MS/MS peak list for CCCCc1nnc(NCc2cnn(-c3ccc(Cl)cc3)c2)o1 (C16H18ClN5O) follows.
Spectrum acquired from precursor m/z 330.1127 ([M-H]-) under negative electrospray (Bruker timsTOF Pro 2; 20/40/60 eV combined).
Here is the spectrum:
+++ > 30 %: 330.113 [C16H17ClN5O-] / 139.075. ++ 5–30 %: 246.055 [C11H9ClN5-] / 231.045 / 177.021 / 140.084 [C6H10N3O-]. + ≤ 5 %: 126.011.
